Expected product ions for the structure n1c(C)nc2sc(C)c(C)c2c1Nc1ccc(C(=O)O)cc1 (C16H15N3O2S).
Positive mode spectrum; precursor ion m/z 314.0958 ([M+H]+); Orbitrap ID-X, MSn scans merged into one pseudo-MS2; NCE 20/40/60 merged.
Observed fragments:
65.038:66 67.054:26 92.049:55[C6H6N+] 120.044:27[C7H6NO+] 126.037:71 147.001:28 150.037:126 152.040:42 152.053:56 177.048:386[C9H9N2S+] 273.069:73 314.096:999[C16H16N3O2S+]
